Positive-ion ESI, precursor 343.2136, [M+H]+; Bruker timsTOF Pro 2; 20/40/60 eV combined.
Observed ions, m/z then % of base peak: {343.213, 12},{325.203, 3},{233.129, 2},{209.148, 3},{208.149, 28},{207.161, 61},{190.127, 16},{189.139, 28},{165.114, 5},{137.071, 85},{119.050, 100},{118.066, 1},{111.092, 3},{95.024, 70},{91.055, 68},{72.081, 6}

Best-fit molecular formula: C19H26N4O2
Elucidated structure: c1ccc(C)c(C(=O)NC(C)C(C)NC(=O)c2cnn(CCC)c2)c1
